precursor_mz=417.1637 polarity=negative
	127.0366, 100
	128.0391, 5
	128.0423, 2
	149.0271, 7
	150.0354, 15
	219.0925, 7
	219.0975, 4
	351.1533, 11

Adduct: [M+HCOO]-
Neutral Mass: 372.1649
Candidate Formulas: C21H22F2N2O2 (+1.5 ppm), C15H24N4O7 (+2.7 ppm), C12H28N4O7S (-6.4 ppm), C13H23F3N4O5 (+9.3 ppm), C13H24N8O3S (-10.0 ppm); 82 CHNOPSFCl formulas within 10 ppm
Formula: C21H22F2N2O2
Precursor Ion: C22H23F2N2O4-
Rdbe: 11
Groups: amide, benzene ring, pyrrolidine, aryl fluoride
Smiles: O=C(Cc1cccc(F)c1F)NC1CCN(C(=O)CCc2ccccc2)C1
Instrument: Bruker timsTOF Pro 2
Collision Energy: 40 eV
Ccs: 200.7
